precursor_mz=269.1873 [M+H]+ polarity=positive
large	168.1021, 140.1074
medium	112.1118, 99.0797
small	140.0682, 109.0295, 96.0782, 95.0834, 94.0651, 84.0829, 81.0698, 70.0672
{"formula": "C14H24N2O3", "fragments": "168.1021 C9H14NO2+; 140.1074 C8H14NO+; 112.1118 C7H14N+; 99.0797 C6H11O+", "groups": "amide, lactam", "smiles": "O=C(CN1CCCCCCC1=O)NCC1CCCO1", "instrument": "Bruker timsTOF Pro 2", "collision_energy": "20/40/60 eV combined"}
